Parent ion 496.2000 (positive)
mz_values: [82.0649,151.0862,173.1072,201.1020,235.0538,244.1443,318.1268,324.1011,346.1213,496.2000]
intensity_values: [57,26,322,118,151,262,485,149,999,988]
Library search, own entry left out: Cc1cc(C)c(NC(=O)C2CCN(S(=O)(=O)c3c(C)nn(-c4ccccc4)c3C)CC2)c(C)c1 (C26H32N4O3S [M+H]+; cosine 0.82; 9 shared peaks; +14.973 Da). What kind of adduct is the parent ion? [M+H]+. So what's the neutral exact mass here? 495.1940. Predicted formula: C25H29N5O4S. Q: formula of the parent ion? C25H30N5O4S+. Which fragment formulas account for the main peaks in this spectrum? 346.1213 C17H20N3O3S+; 318.1268 C16H20N3O2S+; 244.1443 C14H18N3O+; 235.0538 C11H11N2O2S+; 173.1072 C11H13N2+. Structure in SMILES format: CC(=O)Nc1ccc(NC(=O)C2CCN(S(=O)(=O)c3c(C)nn(-c4ccccc4)c3C)CC2)cc1. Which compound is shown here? 1-[(3,5-DIMETHYL-1-PHENYL-1H-PYRAZOL-4-YL)SULFONYL]-N-(4-ACETAMIDOPHENYL)PIPERIDINE-4-CARBOXAMIDE. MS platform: Orbitrap ID-X. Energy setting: NCE 20.
